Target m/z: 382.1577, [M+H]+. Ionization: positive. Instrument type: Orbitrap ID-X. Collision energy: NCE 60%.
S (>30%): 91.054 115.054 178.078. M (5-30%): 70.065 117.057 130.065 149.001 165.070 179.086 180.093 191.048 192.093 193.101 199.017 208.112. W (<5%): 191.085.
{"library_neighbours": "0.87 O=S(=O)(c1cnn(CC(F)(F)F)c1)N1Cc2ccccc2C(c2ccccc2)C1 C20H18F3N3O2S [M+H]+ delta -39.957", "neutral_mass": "381.1511", "formula": "C21H23N3O2S", "fragments": "193.101 C15H13+; 179.086 C14H11+; 178.078 C14H10+; 165.070 C13H9+; 130.065 C9H8N+; 117.057 C8H7N+; 115.054 C9H7+; 91.054 C7H7+", "diagnostic_ions": "91.054 = benzyl/tropylium", "smiles": "c1cccc(C2CN(S(=O)(=O)c3cn(C(C)C)cn3)Cc3ccccc32)c1"}
